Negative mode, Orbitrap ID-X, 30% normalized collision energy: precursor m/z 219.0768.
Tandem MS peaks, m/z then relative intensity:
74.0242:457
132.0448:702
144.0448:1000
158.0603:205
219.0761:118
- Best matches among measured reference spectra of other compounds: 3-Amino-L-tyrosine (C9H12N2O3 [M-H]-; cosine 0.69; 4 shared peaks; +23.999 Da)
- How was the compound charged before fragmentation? [M-H]-
- MolecularFormula: C11H12N2O3
- Name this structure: 5-hydroxy-L-tryptophan
- Structure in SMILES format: NC(Cc1c[nH]c2ccc(O)cc12)C(=O)O
